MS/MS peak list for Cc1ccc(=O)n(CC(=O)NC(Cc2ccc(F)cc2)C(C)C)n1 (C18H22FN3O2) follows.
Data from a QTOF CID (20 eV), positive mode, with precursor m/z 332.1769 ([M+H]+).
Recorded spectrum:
109.0453	31	C7H6F+
123.0560	270
151.0510	999	C7H7N2O2+
182.1345	72	C11H17FN+
332.1773	39	C18H23FN3O2+
CCS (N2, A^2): 170.3
